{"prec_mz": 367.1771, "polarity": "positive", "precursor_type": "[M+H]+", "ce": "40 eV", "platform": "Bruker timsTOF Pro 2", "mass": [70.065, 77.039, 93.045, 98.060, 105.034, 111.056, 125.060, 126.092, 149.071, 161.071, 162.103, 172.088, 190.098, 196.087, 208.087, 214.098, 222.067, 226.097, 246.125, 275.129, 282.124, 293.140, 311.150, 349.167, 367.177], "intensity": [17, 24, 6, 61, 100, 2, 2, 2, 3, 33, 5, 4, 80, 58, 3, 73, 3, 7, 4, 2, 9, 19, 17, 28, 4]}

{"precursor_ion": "C20H23N4O3+", "fragments": "349.167 C20H21N4O2+; 214.098 C12H12N3O+; 196.087 C12H10N3+; 190.098 C10H12N3O+; 161.071 C9H9N2O+; 105.034 C7H5O+; 98.060 C5H8NO+; 77.039 C6H5+", "diagnostic_ions": "105.034 = benzoyl; 77.039 = phenyl; 70.065 = pyrrolinium (proline/pyrrolidine immonium)", "formula": "C20H22N4O3", "rdbe": "12", "groups": "amide, benzene ring, pyridine, pyrrolidine", "smiles": "c1(C(=O)Nc2ccc(NC(=O)C3CCN(C(=O)CC)C3)cn2)ccccc1"}
